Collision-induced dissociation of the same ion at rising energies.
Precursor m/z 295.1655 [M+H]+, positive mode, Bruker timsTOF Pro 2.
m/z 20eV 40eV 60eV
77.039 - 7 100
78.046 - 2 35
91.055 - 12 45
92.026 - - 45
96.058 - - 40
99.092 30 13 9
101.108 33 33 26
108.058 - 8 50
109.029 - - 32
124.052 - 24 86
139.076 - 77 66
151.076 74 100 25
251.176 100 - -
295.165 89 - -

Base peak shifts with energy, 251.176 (C14H23N2O2+) first, then 77.039 (C6H5+) at the top of the ramp.
- Assigned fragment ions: 251.176 C14H23N2O2+, 151.076 C9H11O2+, 139.076 C8H11O2+, 124.052 C7H8O2+, 109.029 C6H5O2+, 108.058 C7H8O+, 101.108 C5H13N2+, 99.092 C5H11N2+
- Chemical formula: C15H22N2O4
- Which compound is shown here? 2-(3,5-dimethoxyphenyl)-2-(4-methylpiperazin-1-yl)acetic acid
- Proposed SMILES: COc1cc(OC)cc(C(C(=O)O)N2CCN(C)CC2)c1
